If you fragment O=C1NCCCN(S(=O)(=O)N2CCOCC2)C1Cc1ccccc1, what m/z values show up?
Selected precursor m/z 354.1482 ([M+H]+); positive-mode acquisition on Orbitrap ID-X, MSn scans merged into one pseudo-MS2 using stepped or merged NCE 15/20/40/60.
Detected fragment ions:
mass: 56.050; 65.039; 91.054; 103.054; 105.070; 117.057; 118.065; 129.070; 130.065; 132.081; 146.097; 175.123; 203.118; 239.085; 326.153; 354.148
I: 8; 8; 57; 8; 16; 11; 7; 11; 21; 42; 16; 56; 14; 100; 57; 14
ion: C3H6N+; -; C7H7+; C8H7+; C8H9+; C8H7N+; C8H8N+; C10H9+; C9H8N+; C9H10N+; C10H12N+; C11H15N2+; C12H15N2O+; C11H15N2O2S+; C15H24N3O3S+; C16H24N3O4S+
